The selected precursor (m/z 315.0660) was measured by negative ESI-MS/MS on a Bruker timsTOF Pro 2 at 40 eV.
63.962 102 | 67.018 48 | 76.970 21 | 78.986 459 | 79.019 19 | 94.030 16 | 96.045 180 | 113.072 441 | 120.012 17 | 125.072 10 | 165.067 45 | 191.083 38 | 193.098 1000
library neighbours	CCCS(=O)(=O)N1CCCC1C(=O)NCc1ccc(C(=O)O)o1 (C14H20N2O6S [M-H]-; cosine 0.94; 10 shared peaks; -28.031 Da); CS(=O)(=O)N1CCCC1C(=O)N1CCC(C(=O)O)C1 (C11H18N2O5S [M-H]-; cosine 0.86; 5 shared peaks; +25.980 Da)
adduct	[M-H]-
formula	C12H16N2O6S
smiles	CS(=O)(=O)N1CCCC1C(=O)NCc1ccc(C(=O)O)o1
